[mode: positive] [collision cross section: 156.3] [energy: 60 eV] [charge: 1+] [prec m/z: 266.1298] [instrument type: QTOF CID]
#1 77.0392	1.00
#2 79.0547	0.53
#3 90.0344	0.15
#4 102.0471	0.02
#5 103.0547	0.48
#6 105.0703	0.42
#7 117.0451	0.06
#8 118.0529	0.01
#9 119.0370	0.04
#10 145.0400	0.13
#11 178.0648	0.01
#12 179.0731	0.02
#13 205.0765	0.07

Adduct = [M+H]+
Formula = C16H15N3O
Smiles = O=c1[nH]c(NCCc2ccccc2)nc2ccccc12
